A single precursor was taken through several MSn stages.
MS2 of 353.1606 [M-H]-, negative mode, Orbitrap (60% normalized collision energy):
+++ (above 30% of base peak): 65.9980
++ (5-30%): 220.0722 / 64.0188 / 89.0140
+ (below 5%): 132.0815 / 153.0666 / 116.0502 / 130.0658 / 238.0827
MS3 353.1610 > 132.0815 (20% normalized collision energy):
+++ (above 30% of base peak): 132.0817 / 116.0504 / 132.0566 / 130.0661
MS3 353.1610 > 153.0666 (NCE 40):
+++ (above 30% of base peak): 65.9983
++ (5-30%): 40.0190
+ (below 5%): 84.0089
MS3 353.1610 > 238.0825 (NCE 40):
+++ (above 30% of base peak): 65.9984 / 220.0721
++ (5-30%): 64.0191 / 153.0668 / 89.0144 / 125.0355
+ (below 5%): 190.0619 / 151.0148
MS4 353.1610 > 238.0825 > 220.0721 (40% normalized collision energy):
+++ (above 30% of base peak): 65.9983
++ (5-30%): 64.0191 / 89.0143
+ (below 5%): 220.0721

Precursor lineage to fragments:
C19H21N4O3- -(C10H11N3O3)-> C9H10N-
Q: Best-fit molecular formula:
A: C19H22N4O3
Q: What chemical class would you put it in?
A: Organoheterocyclic compounds > Indoles and derivatives
Q: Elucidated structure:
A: C1c2ccccc2N(C(=O)Cc2nc(=O)cc(N3CCOCC3)[nH]2)C1C
